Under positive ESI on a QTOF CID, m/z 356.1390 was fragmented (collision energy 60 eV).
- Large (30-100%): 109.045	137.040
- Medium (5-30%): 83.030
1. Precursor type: [M+H]+
2. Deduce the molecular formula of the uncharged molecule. C17H17F4N3O
3. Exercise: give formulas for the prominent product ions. 137.040 C8H6FO+, 109.045 C7H6F+
4. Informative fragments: 109.045 = fluorobenzyl
5. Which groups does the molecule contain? amide; benzene ring; piperidine; imidazole; trifluoromethyl; aryl fluoride
6. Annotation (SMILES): Cc1cc(F)ccc1C(=O)N1CCCC(c2ncc(C(F)(F)F)[nH]2)C1
7. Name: 1-(4-fluoro-2-methylbenzoyl)-3-[5-(trifluoromethyl)-1H-imidazol-2-yl]piperidine
